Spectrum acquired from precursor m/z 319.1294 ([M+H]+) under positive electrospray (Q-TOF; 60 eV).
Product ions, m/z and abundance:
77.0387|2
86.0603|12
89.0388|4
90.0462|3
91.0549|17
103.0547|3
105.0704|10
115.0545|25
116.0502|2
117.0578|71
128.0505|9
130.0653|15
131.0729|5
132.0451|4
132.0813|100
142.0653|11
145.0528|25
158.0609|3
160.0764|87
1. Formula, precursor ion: C16H19N2O5+
2. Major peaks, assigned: 160.0764 C10H10NO+; 132.0813 C9H10N+; 117.0578 C8H7N+
3. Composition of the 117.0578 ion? C8H7N+
4. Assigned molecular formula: C16H18N2O5
5. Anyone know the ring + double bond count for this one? 9
6. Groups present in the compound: carboxylic acid, amide, lactam, benzene ring, morpholine
7. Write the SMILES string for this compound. CN1C(=O)CC(C(=O)N2CCOCC2C(=O)O)c2ccccc21
8. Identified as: 4-(1-methyl-2-oxo-1,2,3,4-tetrahydroquinoline-4-carbonyl)morpholine-3-carboxylic acid
